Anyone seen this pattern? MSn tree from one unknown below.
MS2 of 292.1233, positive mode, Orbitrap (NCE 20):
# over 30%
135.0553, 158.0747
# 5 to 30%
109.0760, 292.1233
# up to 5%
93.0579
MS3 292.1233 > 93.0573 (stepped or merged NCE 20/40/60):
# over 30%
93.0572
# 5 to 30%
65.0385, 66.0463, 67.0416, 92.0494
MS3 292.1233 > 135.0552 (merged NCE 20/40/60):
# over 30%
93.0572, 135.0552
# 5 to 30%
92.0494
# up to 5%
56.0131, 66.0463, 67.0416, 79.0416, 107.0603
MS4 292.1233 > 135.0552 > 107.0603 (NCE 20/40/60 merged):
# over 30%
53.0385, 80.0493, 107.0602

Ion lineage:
C13H18N5OS+ -(C7H11N4OS)-> C6H7N+
C13H18N5OS+ -(C6H11N3S)-> C7H7N2O+ -(CO)-> C6H7N2+
1. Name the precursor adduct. [M+H]+
2. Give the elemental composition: C13H17N5OS
3. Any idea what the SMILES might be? C(C)(C)(C)c1nsc(NC(=O)NCc2cccnc2)n1
